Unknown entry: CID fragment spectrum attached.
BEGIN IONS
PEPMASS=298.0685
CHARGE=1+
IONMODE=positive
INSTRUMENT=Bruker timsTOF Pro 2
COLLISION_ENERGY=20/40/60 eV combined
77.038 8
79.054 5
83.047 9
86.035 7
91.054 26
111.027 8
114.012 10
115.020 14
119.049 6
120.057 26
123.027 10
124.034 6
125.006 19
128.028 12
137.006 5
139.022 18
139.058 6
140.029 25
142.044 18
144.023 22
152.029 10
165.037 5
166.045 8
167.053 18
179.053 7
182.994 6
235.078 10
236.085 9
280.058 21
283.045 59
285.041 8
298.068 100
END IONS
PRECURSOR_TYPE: [M+H]+. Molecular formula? C12H15N3O2S2. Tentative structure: c1(OCCn2cnnc2S(C)=O)ccc(SC)cc1.
